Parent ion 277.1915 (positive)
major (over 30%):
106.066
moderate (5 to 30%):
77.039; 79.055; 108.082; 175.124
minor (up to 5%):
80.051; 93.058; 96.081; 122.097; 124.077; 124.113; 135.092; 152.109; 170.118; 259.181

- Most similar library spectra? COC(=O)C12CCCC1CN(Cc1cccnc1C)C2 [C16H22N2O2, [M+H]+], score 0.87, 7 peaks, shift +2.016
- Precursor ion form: [M+H]+
- State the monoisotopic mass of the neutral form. 276.1838
- Candidate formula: C16H24N2O2
- Note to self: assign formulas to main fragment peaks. 108.082 C7H10N+; 106.066 C7H8N+; 77.039 C6H5+
- Neutral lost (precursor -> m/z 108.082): C9H15NO2
- What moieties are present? alcohol; tertiary amine; pyridine; pyrrolidine
- Predicted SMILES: Cc1cncc(CN2CCCC2C2COCCC2O)c1
- Known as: 3-{1-[(5-methylpyridin-3-yl)methyl]pyrrolidin-2-yl}oxan-4-ol
- Which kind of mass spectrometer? Bruker timsTOF Pro 2
- CE: 40 eV
- CCS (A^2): 165.0
